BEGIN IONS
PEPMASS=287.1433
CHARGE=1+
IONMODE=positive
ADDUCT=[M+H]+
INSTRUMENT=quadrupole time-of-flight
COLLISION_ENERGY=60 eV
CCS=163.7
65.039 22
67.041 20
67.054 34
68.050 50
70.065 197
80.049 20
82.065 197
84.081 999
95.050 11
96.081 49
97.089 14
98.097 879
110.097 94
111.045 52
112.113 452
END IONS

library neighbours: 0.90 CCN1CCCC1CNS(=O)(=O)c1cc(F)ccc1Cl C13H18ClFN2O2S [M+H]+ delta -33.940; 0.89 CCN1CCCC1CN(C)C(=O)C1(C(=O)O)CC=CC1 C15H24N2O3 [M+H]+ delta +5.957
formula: C13H22N2O3S
fragments: 112.113 C7H14N+; 110.097 C7H12N+; 98.097 C6H12N+; 96.081 C6H10N+; 84.081 C5H10N+; 82.065 C5H8N+; 70.065 C4H8N+; 68.050 C4H6N+
smiles: CCN1CCCC1CNS(=O)(=O)c1cc(C)oc1C
name: N-[(1-ethylpyrrolidin-2-yl)methyl]-2,5-dimethylfuran-3-sulfonamide
